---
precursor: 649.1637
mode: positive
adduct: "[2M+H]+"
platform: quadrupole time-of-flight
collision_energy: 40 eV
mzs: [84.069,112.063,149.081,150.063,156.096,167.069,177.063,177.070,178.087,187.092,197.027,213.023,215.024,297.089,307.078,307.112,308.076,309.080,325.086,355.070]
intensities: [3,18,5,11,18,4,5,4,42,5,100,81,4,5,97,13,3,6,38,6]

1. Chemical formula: C14H16N2O5S
2. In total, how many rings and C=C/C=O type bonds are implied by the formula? 8
3. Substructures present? carboxylic acid; sulfonamide; benzene ring
4. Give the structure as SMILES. C(C)c1oncc1NS(=O)(=O)c1cc(C)c(C)c(C(=O)O)c1
